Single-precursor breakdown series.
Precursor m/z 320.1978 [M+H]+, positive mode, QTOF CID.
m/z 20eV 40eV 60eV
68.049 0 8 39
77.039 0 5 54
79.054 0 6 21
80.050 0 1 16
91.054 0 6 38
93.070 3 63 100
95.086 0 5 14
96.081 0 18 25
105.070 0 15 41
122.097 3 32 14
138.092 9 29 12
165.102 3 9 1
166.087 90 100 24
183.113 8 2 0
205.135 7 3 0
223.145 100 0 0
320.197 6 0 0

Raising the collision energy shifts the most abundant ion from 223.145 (C12H19N2O2+) to 93.070 (C7H9+).
- Product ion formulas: 223.145 C12H19N2O2+; 166.087 C9H12NO2+; 138.092 C8H12NO+; 122.097 C8H12N+; 105.070 C8H9+; 96.081 C6H10N+; 95.086 C7H11+; 93.070 C7H9+
- Elemental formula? C17H25N3O3
- Resolved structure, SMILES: C1C2CC3C1CN(C(=O)NC(CC)c1c(C)noc1C)C3C2O
